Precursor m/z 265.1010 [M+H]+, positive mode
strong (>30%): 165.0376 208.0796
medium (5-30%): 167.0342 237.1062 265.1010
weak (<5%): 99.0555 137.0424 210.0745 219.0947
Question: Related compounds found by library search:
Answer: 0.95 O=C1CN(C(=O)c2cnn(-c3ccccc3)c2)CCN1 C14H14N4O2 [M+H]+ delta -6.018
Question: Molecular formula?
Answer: C13H16N2O2S
Question: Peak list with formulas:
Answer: 237.1062 C12H17N2OS+; 219.0947 C12H15N2S+; 208.0796 C11H14NOS+; 165.0376 C9H9OS+; 137.0424 C8H9S+; 99.0555 C4H7N2O+
Question: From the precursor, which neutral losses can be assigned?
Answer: CO (carbon monoxide) to 237.1062
Question: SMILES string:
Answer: CSc1ccc(C)c(C(=O)N2CCNC(=O)C2)c1
Question: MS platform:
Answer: Bruker timsTOF Pro 2
Question: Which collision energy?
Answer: 20 eV
Question: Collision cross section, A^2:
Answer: 162.2
